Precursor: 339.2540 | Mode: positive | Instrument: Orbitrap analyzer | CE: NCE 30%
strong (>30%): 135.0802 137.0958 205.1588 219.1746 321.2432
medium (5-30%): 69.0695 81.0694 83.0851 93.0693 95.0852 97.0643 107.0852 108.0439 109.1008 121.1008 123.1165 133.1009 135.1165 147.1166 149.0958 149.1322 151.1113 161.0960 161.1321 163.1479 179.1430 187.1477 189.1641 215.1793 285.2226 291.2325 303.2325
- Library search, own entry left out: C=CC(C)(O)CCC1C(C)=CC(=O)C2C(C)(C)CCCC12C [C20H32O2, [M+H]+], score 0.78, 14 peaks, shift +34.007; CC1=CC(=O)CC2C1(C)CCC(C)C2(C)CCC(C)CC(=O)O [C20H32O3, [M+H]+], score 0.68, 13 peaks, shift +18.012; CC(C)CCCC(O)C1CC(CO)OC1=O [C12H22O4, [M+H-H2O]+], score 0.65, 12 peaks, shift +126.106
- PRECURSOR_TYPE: [M+H]+
- Neutral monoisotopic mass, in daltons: 338.2457
- Formulas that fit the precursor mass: C11H28F2N10 (+0.2 ppm), C17H35FO5 (-0.4 ppm), C13H34N6O2S (+1.0 ppm), C20H34O4 (+3.0 ppm); 7 CHNOPSFCl formulas within 5 ppm
- Formula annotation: C20H34O4
- Which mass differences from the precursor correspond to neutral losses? H2O (water) to 321.2432
- Index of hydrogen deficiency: 4
- Present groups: ketone, alcohol
- Give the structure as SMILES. CC1=CC(=O)C2C(C)(C)CCCC2(C)C1CCC(C)(O)C(O)CO
